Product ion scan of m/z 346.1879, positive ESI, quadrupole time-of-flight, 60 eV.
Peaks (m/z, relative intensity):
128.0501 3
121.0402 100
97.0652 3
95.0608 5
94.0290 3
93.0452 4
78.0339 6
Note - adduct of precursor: [M+H]+. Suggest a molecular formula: C17H23N5O3. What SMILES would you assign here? CC(C)c1noc(C(NC(=O)Nc2cccnc2)C2CCOCC2)n1.
